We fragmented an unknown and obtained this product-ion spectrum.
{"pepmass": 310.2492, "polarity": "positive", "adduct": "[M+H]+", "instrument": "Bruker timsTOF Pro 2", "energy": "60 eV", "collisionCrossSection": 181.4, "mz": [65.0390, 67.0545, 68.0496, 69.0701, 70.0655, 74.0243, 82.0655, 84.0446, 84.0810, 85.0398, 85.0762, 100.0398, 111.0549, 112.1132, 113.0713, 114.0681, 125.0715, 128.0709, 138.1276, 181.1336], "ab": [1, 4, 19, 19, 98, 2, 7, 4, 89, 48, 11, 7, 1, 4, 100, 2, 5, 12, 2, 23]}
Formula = C17H31N3O2
Smiles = CCOC1CCN(C(=O)NC2CCN(C3CCCC3)C2)CC1
